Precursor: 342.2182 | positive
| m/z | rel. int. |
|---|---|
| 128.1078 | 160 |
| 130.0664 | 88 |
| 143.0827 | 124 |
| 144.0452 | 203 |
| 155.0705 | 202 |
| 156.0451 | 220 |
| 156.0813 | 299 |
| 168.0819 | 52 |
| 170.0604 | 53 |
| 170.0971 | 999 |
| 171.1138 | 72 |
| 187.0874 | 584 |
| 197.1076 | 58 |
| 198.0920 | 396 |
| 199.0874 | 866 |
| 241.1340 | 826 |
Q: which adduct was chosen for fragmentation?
[M+H]+
Exact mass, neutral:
341.2103
Suggest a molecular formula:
C20H27N3O2
Report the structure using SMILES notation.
O=C(NCCN1CCCOCC1)c1cc2ccccc2n1CC1CC1
Which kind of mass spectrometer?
Bruker timsTOF Pro 2
Energy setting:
40 eV
CCS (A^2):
185.1
